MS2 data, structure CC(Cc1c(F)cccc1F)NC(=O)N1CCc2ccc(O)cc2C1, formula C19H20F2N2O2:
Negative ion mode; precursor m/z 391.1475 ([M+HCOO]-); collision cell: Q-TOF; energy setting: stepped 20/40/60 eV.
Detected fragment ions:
119.050|16;127.036|6;148.077|50;345.142|100
